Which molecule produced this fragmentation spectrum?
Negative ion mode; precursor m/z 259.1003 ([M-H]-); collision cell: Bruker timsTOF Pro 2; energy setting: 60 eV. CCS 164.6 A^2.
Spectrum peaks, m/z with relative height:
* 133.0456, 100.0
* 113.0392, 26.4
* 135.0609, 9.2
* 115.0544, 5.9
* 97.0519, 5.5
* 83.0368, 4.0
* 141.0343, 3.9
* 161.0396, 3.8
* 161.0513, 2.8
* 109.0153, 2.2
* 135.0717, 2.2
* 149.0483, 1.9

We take [M-H]-, so the intact neutral weighs 259.1003 + 1.0073 = 260.1076 Da.
Searched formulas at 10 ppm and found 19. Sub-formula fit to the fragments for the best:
C5H15ClF2N8 -0.2 ppm, 73%
C13H13FN4O +0.9 ppm, 95%
C10H14F2N4O2 -3.5 ppm, 77%
C8H13F5N4 +5.9 ppm, 92%
C8H19F2N2O3P -9.8 ppm, 90%
Record: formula C13H13FN4O; mass accuracy +0.9 ppm; RDBE 9; chosen by fragment support.
Annotated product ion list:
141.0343 C10H5O-, loss of C3H7FN4
135.0609 C9H8F-, loss of C4H4N4O
133.0456 C9H6F-, loss of C4H6N4O
115.0544 C9H7-, loss of C4H5FN4O
113.0392 C9H5-, loss of C4H7FN4O
97.0519 C3H5N4-, loss of C10H7FO
83.0368 C2H3N4-, loss of C11H9FO
Each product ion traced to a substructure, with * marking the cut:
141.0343 *C(=O)C1CC1c1ccc(*)cc1
135.0609 *C1CC1c1ccc(F)cc1
133.0456 *C1CC1c1ccc(F)cc1
115.0544 *c1ccc(C2CC2*)cc1
Our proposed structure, Cn1cnnc1NC(=O)C1CC1c1ccc(F)cc1, matches the formula C13H13FN4O.
